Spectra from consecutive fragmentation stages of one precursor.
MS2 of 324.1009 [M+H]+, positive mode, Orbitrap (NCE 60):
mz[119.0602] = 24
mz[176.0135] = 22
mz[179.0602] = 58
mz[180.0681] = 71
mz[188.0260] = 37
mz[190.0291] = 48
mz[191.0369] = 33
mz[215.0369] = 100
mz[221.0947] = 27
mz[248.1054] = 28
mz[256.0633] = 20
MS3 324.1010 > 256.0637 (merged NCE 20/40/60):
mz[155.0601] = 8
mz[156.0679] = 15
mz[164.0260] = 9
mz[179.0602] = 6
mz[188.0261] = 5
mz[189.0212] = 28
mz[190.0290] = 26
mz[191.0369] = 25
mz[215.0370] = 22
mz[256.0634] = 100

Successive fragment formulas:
C17H15ClN5+ -(C3H4N2)-> C14H11ClN3+
1. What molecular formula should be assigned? C17H14ClN5
2. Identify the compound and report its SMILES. Cc1cc(-n2ccnc2)n2nc(C)c(-c3ccc(Cl)cc3)c2n1
